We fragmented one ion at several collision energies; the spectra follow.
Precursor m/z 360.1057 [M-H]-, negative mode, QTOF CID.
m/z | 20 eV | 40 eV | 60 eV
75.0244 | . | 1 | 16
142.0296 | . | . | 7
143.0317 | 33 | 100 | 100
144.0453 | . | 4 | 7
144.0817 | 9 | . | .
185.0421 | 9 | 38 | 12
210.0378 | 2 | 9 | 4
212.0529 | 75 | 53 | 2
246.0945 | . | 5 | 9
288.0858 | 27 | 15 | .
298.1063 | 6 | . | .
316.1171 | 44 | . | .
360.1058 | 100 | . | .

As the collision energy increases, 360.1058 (C19H16F2NO4-) gives way to 143.0317 (C7H5F2O-) as the dominant ion.
formula	C19H17F2NO4
smiles	O=C(O)C1CCC(c2ccccc2)N1C(=O)c1ccc(OC(F)F)cc1
